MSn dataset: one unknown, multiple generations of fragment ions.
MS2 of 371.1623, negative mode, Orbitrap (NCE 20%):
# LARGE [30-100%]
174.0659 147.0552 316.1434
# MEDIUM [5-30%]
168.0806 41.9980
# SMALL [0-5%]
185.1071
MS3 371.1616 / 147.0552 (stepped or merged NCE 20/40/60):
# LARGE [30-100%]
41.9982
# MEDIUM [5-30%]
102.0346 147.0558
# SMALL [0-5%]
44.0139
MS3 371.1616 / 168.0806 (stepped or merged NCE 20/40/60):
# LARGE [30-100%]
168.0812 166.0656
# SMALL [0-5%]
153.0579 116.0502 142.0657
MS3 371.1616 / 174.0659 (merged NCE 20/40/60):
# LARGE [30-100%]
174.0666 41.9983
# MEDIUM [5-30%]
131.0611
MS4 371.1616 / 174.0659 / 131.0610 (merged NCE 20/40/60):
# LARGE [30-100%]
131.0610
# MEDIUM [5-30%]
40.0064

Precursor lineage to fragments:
C21H19N6O-, minus C15H14NO gives C6H5N5-
C21H19N6O-, minus C9H9N5O gives C12H10N-
{"adduct": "[M-H]-", "formula": "C21H20N6O", "smiles": "O=C(NC1CCCc2c1[nH]c1ccccc21)C(c1ccccc1)n1cnnn1", "name": "(2S)-2-phenyl-N-(2,3,4,9-tetrahydro-1H-carbazol-1-yl)-2-(1H-tetrazol-1-yl)acetamide"}
